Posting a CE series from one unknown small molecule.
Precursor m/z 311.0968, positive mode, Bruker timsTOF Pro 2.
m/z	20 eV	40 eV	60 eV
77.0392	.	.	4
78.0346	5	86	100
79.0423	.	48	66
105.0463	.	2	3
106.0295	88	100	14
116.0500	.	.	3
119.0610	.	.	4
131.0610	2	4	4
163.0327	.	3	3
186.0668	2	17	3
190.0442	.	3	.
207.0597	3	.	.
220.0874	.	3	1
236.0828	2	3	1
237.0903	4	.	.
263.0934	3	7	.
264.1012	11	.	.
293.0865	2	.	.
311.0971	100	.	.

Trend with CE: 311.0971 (C16H15N4OS+) dominant early, 78.0346 (C5H4N+) dominant late.
Adduct	[M+H]+
Formula	C16H14N4OS
Smiles	CSc1cnn(-c2ccccc2)c1NC(=O)c1cccnc1
